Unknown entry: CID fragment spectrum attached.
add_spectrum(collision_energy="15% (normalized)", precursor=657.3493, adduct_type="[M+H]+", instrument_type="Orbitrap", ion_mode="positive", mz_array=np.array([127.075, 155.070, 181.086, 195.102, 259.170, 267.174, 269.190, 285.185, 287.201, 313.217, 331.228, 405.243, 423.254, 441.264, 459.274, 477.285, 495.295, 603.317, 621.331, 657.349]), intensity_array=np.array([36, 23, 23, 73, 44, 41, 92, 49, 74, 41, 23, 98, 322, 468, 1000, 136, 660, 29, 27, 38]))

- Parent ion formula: C33H53O13+
- For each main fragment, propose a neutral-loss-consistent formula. 495.295 C27H43O8+, 459.274 C27H39O6+, 441.264 C27H37O5+
- What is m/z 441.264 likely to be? C27H37O5+
- Give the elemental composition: C33H52O13
- Ring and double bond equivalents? 8
- Resolved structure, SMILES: CC(O)(C(=O)C1CC1(CO)COC1OC(CO)C(O)C(O)C1O)C1C(O)CC2C3CC=C4CC(O)CC(O)C4(C)C3C(O)CC21C
